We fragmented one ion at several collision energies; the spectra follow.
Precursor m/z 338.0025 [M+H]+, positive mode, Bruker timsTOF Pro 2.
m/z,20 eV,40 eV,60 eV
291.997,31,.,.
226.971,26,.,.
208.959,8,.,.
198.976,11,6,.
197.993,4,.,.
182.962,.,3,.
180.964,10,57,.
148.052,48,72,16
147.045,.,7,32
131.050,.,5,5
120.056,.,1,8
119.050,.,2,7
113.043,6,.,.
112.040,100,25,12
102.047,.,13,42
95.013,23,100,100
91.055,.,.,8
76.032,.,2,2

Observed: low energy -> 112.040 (C5H6NO2+) base peak; high energy -> 95.013 (C5H3O2+) base peak.
Q: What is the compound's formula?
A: C14H12BrNO4
Q: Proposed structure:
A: CC(NC(=O)c1ccco1)(C(=O)O)c1cccc(Br)c1
